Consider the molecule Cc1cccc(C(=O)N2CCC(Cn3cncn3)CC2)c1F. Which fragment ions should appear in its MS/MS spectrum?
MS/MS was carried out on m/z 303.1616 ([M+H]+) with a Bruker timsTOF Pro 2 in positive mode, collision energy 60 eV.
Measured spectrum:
83.030 (338), 89.040 (43), 109.045 (1000), 137.040 (512)
